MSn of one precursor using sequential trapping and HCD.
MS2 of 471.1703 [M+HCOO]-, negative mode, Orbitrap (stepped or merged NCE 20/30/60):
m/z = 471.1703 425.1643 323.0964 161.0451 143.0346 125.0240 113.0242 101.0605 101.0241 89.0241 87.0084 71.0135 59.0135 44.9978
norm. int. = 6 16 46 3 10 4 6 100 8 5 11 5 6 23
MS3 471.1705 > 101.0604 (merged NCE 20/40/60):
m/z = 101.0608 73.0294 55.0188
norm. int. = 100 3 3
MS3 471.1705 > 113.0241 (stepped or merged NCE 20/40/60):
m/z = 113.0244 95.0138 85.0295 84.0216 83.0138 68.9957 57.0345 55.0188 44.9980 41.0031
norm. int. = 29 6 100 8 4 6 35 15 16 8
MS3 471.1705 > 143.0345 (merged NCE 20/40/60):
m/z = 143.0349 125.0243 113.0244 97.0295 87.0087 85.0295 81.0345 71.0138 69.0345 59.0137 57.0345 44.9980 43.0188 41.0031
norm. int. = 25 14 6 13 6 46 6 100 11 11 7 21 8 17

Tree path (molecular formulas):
C18H31O14- -(C13H22O12)-> C5H9O2-
C18H31O14- -(C13H26O11)-> C5H5O3-
C18H31O14- -(C12H24O10)-> C6H7O4-
{"formula": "C17H30O12", "smiles": "CC(CC)C(=O)OC1C(OC2OC(CO)C(O)C(O)C2O)OC(CO)C(O)C1O"}
